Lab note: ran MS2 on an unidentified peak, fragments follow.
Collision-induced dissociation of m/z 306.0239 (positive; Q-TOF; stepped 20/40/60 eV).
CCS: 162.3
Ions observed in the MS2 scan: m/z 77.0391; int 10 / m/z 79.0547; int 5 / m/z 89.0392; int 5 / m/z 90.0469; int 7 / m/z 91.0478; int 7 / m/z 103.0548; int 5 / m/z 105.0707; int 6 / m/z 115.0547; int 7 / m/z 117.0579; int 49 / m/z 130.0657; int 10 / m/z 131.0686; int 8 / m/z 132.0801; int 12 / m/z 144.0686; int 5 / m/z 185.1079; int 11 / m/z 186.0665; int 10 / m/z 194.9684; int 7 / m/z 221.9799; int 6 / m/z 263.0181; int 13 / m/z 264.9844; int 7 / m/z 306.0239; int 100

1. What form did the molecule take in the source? [M+H]+
2. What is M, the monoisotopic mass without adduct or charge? 305.0164
3. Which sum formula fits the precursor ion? C13H13BrN3O+
4. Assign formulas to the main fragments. 186.0665 C10H8N3O+, 132.0801 C9H10N+, 130.0657 C9H8N+
5. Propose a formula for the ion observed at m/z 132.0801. C9H10N+
6. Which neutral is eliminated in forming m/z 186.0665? C3H5Br
7. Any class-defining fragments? 77.0391 = phenyl
8. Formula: C13H12BrN3O
9. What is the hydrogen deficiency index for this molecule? 9
10. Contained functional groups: aniline nitrogen, benzene ring, pyrimidine, aryl bromide
11. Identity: 3-[(5-bromopyrimidin-2-yl)oxy]-N-(prop-2-en-1-yl)aniline
12. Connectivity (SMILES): C=CCNc1cccc(Oc2ncc(Br)cn2)c1
